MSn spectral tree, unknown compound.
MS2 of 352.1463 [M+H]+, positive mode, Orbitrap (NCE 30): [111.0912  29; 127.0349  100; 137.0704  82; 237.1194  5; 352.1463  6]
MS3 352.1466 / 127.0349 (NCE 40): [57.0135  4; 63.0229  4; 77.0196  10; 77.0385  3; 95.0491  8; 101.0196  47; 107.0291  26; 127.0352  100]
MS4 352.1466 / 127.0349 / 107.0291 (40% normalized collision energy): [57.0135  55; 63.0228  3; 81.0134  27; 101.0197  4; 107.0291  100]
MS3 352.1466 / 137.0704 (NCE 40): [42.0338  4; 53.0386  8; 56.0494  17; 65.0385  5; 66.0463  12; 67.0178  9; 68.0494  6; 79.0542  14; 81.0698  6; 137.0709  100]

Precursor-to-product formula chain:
C17H20F2N3O3+, minus C10H15N3O3 gives C7H5F2+, minus FH gives C7H4F+
C17H20F2N3O3+, minus C10H11F2NO2 gives C7H9N2O+
{"formula": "C17H19F2N3O3", "name": "3-{N-[(3,4-difluorophenyl)methyl]-1-(1,3,5-trimethyl-1H-pyrazol-4-yl)formamido}propanoic acid", "smiles": "Cc1nn(C)c(C)c1C(=O)N(CCC(=O)O)Cc1ccc(F)c(F)c1"}
